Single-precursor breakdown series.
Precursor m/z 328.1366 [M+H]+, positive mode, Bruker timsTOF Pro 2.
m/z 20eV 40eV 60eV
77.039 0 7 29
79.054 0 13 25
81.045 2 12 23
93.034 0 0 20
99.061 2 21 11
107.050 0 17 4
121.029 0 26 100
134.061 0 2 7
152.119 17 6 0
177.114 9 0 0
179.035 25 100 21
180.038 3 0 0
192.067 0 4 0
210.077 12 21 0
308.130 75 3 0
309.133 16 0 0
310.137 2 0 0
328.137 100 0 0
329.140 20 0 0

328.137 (C16H20F2NO4+) rules the low-energy spectrum, and 121.029 (C7H5O2+) rules the high-energy one.
Assign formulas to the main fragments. 308.130 C16H19FNO4+, 210.077 C10H12NO4+, 179.035 C9H7O4+, 121.029 C7H5O2+, 107.050 C7H7O+, 99.061 C6H8F+, 93.034 C6H5O+, 79.054 C6H7+. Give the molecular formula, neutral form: C16H19F2NO4. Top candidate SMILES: CN(C(=O)c1ccc(OCC(=O)O)cc1)C1CCC(F)(F)CC1.
